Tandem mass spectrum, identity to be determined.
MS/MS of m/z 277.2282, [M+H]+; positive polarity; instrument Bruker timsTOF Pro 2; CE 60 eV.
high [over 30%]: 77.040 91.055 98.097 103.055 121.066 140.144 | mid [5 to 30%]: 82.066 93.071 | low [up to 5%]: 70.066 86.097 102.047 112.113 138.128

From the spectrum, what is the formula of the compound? C17H28N2O. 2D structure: CCCN1CCC(CNC(C)c2cccc(O)c2)CC1. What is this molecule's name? 3-(1-{[(1-propylpiperidin-4-yl)methyl]amino}ethyl)phenol.
